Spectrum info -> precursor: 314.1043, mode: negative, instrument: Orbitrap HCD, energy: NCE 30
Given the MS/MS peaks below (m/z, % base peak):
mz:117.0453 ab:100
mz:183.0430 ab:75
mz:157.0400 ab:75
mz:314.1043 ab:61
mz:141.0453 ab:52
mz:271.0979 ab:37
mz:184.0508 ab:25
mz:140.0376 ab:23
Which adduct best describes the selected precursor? [M-H]-
What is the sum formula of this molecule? C18H13N5O
Annotated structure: c1cc(-c2nc(Cn3cnc4ccccc43)no2)c2[nH]ccc2c1
